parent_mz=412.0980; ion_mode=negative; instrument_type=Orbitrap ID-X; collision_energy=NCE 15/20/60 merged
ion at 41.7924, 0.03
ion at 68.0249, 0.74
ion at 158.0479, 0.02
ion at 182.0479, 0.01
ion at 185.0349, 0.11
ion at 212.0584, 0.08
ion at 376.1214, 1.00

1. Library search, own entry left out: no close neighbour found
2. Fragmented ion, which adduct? [M+Cl]-
3. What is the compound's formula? C20H16FN5O2
4. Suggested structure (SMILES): C(=O)(CCn1ccnn1)Nc1ccc(Oc2ccc(F)cc2)c2ccncc12
